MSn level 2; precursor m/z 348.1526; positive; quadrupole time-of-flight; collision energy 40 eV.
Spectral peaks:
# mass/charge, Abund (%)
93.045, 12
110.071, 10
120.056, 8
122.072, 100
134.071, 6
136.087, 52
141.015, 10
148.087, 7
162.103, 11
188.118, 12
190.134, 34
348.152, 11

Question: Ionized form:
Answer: [M+H]+
Question: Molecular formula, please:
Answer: C18H19F2N3O2
Question: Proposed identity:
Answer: 3,5-difluoro-N-{2-[4-(hydroxymethyl)piperidin-1-yl]pyridin-3-yl}benzamide
Question: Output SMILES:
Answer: O=C(Nc1cccnc1N1CCC(CO)CC1)c1cc(F)cc(F)c1
